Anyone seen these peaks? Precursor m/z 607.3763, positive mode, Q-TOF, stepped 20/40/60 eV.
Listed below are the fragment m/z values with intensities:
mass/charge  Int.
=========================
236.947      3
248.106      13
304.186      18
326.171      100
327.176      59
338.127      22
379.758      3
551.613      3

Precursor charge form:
[2M+H]+
Give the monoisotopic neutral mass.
303.1834
From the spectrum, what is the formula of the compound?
C18H25NO3
Which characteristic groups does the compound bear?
amide, benzene ring, piperidine
Canonical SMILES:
CCCC1CCCCN1C(=O)CCc1cccc2c1OCO2
Exam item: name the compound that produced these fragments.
3-(1,3-dioxaindan-4-yl)-1-(2-propylpiperidin-1-yl)propan-1-one
